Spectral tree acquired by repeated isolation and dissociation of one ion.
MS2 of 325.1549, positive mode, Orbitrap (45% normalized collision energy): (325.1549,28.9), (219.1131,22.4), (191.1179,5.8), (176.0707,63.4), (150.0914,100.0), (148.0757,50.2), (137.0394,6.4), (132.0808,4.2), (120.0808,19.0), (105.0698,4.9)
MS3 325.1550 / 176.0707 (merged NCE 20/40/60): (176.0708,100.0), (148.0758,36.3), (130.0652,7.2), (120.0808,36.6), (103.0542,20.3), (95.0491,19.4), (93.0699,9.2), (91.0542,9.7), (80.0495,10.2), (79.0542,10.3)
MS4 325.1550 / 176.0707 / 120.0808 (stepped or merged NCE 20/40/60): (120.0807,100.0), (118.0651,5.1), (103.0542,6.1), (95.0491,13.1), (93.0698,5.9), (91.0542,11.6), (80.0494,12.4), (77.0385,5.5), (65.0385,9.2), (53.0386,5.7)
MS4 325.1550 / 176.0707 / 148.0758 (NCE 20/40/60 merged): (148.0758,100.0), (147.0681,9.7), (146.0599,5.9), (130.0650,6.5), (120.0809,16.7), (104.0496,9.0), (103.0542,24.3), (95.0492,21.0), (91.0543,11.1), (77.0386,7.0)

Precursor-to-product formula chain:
C19H21N2O3+, minus C9H11NO gives C10H10NO2+, minus C2O2 gives C8H10N+
C19H21N2O3+, minus C9H11NO gives C10H10NO2+, minus CO gives C9H10NO+
1. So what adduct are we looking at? [M+H]+
2. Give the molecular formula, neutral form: C19H20N2O3
3. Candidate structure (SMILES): O=C(c1cc(=O)[nH]c2c1CCCC2)N1CCOc2ccccc2C1
